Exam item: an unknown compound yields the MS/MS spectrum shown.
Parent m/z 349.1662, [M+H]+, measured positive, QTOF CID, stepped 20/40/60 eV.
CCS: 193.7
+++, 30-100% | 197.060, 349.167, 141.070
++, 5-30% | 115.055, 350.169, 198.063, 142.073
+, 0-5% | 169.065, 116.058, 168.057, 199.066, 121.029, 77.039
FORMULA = C20H20N4O2
SMILES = CCc1nnc2n1CCN(C(=O)c1ccc(Oc3ccccc3)cc1)C2
